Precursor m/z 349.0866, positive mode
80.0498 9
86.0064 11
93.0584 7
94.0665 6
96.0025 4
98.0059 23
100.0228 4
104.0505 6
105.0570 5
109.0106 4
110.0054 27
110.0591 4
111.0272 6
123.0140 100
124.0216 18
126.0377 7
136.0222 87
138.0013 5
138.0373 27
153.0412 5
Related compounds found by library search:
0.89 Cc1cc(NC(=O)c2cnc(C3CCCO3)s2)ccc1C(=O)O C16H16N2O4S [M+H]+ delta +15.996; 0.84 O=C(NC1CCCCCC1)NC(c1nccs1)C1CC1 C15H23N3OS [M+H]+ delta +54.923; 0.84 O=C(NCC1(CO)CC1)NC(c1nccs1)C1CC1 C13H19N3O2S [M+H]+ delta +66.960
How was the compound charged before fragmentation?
[M+H]+
Formulas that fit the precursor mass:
C8H16Cl2F2N8O (+0.3 ppm), C12H19ClF2O7 (+1.7 ppm), C8H18ClFN6O4S (+3.0 ppm), C16H16N2O5S (+3.8 ppm), C15H19F2O3PS (+9.4 ppm); 111 CHNOPSFCl formulas within 10 ppm
Write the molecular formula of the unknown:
C16H16N2O5S
Which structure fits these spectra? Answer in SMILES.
COc1cc(C(=O)O)ccc1NC(=O)c1cnc(C2CCCO2)s1
Which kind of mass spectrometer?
Bruker timsTOF Pro 2
CE:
60 eV
Collision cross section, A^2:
187.9
